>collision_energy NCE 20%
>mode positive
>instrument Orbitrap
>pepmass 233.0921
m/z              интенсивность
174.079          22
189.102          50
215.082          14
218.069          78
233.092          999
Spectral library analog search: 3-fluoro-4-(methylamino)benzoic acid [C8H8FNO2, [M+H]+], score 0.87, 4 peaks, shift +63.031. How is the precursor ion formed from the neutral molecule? [M+H]+. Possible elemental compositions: C12H12N2O3 (+0.1 ppm), C10H14F2N2S (+1.1 ppm), C8H16F3O2P (+3.5 ppm); 8 CHNOPSFCl formulas within 5 ppm. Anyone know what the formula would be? C12H12N2O3. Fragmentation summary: 218.069 C11H10N2O3+; 189.102 C11H13N2O+. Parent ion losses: CH3 (a methyl radical) to 218.069; CO2 (carbon dioxide) to 189.102. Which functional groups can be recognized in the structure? carboxylic acid, methoxy, benzene ring, pyrazole. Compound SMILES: O(C)c1ccc(C(=O)O)cc1-c1ccn(C)n1.
